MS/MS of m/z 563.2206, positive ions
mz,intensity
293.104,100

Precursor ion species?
[2M+Na]+
Formula:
C11H18N4O2S
MS2 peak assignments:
293.104 C11H18N4NaO2S+
Instrument:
Bruker timsTOF Pro 2
Which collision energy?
20 eV
CCS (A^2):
233.4
